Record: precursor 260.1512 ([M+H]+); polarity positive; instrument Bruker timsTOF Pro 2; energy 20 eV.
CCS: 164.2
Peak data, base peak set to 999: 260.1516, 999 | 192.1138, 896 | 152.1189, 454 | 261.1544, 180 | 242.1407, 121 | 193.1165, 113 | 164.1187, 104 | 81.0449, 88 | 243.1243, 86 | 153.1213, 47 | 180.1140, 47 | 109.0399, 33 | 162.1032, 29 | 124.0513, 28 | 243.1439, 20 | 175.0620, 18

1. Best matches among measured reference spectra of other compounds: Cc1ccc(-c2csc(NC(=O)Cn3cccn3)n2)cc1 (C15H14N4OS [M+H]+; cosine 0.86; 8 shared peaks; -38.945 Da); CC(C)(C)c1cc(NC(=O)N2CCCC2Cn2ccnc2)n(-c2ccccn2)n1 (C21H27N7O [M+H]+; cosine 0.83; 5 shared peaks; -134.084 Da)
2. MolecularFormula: C13H17N5O
3. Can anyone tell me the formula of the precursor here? C13H18N5O+
4. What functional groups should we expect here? amide, pyrazole
5. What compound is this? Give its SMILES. C1CCCC1c1cc(NC(=O)Cn2cccn2)n[nH]1
